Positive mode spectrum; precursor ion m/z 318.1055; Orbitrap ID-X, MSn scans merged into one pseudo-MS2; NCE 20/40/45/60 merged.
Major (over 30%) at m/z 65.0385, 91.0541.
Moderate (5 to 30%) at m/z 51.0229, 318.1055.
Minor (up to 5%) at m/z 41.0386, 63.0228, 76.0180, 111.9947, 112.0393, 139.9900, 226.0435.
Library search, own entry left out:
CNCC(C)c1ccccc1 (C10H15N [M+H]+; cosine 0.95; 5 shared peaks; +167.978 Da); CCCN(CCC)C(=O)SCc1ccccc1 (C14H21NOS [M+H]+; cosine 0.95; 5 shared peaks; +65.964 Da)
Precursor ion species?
[M+H]+
Monoisotopic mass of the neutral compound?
317.0987
What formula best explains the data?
C19H15N3S
Determine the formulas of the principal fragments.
91.0541 C7H7+
Can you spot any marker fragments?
91.0541 = benzyl/tropylium
Does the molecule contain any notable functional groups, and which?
benzene ring; thiophene
Tentative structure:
c1ccc(CNc2nnc(-c3cccs3)c3ccccc23)cc1
Compound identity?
N-benzyl-4-thiophen-2-ylphthalazin-1-amine
